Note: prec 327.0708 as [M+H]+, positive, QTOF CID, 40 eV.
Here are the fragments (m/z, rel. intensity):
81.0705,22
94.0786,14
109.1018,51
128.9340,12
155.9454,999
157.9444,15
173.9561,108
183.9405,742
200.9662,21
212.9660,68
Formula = C14H19BrN2O2
Smiles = CC1CC(CCNC(=O)c2ncccc2Br)CCO1
